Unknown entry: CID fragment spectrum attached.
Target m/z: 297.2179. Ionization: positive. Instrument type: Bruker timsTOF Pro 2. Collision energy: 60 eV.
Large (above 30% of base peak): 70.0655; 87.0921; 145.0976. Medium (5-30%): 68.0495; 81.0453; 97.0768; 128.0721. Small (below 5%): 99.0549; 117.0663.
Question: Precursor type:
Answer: [M+H]+
Question: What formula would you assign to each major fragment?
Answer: 145.0976 C6H13N2O2+; 128.0721 C6H10NO2+; 97.0768 C5H9N2+; 87.0921 C4H11N2+; 81.0453 C4H5N2+; 70.0655 C4H8N+; 68.0495 C4H6N+
Question: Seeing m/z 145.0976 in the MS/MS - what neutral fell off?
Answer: C10H16O
Question: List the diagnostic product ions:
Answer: 70.0655 = pyrrolinium (proline/pyrrolidine immonium)
Question: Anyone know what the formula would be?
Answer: C16H28N2O3
Question: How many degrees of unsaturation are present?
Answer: 4
Question: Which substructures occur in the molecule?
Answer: amide; pyrrolidine
Question: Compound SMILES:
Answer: C1CC(NC(=O)COC2CCCC(C)C2)CN1C(=O)CC
Question: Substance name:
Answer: 2-[(3-methylcyclohexyl)oxy]-N-(1-propanoylpyrrolidin-3-yl)acetamide
